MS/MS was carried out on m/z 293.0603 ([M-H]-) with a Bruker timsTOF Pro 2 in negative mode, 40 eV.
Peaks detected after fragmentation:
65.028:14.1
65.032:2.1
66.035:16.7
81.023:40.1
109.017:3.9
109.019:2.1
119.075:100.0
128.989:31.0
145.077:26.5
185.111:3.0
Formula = C13H14N2O4S
Smiles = CCc1cccc(NS(=O)(=O)c2c[nH]c(C(=O)O)c2)c1
Name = 4-[(3-ethylphenyl)sulfamoyl]-1H-pyrrole-2-carboxylic acid
